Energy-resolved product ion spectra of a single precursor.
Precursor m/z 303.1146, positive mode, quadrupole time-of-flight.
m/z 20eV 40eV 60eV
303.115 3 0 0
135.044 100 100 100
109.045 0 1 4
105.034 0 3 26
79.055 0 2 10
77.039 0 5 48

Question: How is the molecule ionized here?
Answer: [M+H]+
Question: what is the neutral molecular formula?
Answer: C16H15FN2O3
Question: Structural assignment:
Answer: O=C(NCc1ccc(F)cc1)NCc1ccc2c(c1)OCO2
